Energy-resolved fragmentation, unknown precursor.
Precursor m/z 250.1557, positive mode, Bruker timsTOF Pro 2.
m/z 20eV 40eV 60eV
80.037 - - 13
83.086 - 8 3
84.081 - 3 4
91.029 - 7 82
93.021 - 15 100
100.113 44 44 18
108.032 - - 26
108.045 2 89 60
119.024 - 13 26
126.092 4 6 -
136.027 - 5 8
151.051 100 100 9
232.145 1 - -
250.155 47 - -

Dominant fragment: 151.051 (C7H7N2O2+) at low energy, 93.021 (C5H3NO+) at high energy.
1. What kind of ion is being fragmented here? [M+H]+
2. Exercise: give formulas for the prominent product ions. 151.051 C7H7N2O2+, 119.024 C6H3N2O+, 108.045 C6H6NO+, 108.032 C5H4N2O+, 100.113 C6H14N+, 93.021 C5H3NO+, 91.029 C5H3N2+, 80.037 C4H4N2+
3. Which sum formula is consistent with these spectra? C13H19N3O2
4. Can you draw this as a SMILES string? COc1cccc(NC(=O)N2CCC(C)CC2)n1
